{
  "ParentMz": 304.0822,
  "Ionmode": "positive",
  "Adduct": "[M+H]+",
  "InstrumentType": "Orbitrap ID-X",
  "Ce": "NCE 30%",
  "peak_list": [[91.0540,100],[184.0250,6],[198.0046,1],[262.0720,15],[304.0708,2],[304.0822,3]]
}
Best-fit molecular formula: C16H17NOS2
What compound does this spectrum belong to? 1-[1-benzyl-6-methyl-4-(methylsulfanyl)-2-thioxo-1,2-dihydro-3-pyridinyl]ethanone
Inferred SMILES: CSc1cc(C)n(Cc2ccccc2)c(=S)c1C(C)=O
